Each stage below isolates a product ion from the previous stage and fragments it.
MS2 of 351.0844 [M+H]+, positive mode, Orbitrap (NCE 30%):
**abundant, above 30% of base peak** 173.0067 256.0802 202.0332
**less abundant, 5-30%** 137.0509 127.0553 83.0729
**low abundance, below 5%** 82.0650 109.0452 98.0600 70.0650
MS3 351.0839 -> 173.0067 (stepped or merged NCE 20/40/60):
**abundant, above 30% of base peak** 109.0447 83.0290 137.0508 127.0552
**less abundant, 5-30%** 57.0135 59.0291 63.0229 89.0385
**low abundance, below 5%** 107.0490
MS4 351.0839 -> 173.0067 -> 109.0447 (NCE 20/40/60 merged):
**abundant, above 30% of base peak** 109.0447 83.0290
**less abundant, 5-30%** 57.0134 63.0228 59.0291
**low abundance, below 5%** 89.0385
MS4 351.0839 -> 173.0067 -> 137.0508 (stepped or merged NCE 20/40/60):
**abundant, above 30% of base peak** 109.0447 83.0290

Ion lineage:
C13H20FN2O4S2+ -(C6H14N2O2S)-> C7H6FO2S+ -(O2S)-> C7H6F+
Write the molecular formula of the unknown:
C13H19FN2O4S2
Molecular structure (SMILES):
Cc1ccc(S(=O)(=O)N2CCCC(NS(C)(=O)=O)C2)cc1F
